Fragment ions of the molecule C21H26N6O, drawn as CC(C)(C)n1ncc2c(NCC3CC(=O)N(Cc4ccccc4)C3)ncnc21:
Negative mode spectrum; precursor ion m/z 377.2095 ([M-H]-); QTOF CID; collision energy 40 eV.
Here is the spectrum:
#m/e	RelativeIntensity
133.0390	3
134.0470	31
146.0474	5
147.0545	4
148.0639	8
175.0986	3
188.0938	4
190.1098	100
204.1251	12
244.1564	6
321.1477	51
377.2113	61
CCS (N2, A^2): 199.2
